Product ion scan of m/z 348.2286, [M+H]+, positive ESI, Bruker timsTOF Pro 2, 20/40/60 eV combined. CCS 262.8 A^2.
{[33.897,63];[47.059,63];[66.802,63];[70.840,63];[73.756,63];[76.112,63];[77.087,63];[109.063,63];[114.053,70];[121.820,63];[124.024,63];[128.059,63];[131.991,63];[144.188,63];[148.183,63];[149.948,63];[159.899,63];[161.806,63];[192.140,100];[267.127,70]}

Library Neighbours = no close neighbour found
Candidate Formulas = C19H29N3O3 (+1.2 ppm), C16H30FN3O4 (-2.0 ppm), C14H29F4N3O2 (+5.0 ppm), C19H29F4N (-6.6 ppm), C16H33N3O3S (-8.5 ppm); 19 CHNOPSFCl formulas within 10 ppm
Formula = C19H29N3O3
Fragments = 192.140 C12H18NO+; 128.059 C5H8N2O2+; 47.059 CH7N2+
Smiles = CC(C)(C)C(NC(N)=O)C(=O)N1CCC(COc2ccccc2)CC1
